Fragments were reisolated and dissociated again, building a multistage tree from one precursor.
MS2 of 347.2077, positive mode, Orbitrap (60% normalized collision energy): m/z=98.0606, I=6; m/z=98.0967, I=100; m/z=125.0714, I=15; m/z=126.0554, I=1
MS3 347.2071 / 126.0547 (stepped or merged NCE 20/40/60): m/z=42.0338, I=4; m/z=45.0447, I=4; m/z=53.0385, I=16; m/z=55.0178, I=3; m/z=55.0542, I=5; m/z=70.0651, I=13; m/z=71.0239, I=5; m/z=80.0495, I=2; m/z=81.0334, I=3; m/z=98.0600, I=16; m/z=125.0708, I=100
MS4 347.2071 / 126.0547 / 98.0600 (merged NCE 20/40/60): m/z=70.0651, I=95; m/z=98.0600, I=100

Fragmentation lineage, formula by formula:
C18H27N4O3+, minus C12H19N3O gives C6H8NO2+, minus CO gives C5H8NO+
{"adduct": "[M+H]+", "formula": "C18H26N4O3", "smiles": "Cc1ncnc(OCC2CCN(C(=O)C3CCC(=O)NC3)CC2)c1C"}
